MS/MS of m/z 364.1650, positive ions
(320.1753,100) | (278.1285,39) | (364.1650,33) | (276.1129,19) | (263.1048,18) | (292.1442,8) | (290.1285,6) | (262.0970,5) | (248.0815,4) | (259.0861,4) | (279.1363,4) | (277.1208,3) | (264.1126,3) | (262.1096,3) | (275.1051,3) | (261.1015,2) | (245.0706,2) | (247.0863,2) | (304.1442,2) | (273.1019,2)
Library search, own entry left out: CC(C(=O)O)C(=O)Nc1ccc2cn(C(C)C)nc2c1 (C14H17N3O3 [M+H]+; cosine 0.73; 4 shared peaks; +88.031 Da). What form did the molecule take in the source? [M+H]+. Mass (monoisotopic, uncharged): 363.1583. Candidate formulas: C13H25N5O5S (+0.2 ppm), C21H21N3O3 (-1.6 ppm), C14H18FN9O2 (+2.7 ppm), C21H24ClF2N (+3.3 ppm); 32 CHNOPSFCl formulas within 5 ppm. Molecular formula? C21H21N3O3. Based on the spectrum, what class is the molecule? Quinolines and derivatives / Quinoline carboxylic acids. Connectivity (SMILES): c1c(-c2ccc3c(=O)c(C(=O)O)cn(C4CC4)c3c2C)cnc(NC)c1C. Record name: Ozenoxacin. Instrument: Orbitrap ID-X, MSn scans merged into one pseudo-MS2. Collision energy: NCE 20/30/40/60 merged.
